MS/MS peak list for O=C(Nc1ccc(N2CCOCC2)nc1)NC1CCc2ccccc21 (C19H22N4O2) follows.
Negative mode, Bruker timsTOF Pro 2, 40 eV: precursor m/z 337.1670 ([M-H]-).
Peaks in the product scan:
strong (>30%): 134.072 [C7H8N3-] 178.098 [C9H12N3O-]
medium (5-30%): 104.038 [C6H4N2-] 107.048 120.057 [C6H6N3-] 132.057 [C7H6N3-] 133.064
weak (<5%): 91.028 [C5H3N2-] 105.044 105.047 [C6H5N2-] 131.050 [C9H7O-]
Ion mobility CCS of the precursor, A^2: 195.7
